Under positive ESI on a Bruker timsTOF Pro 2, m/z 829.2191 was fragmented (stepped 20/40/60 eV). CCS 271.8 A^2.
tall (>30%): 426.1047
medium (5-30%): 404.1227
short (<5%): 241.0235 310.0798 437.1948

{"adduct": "[2M+Na]+", "formula": "C20H16F3N3O3", "fragments": "310.0798 C14H11F3N3O2+", "groups": "amide; phenol; benzene ring; pyrrolidine; trifluoromethyl", "smiles": "O=C(c1cccc(-c2noc(C(F)(F)F)n2)c1)N1CCCC1c1ccc(O)cc1"}
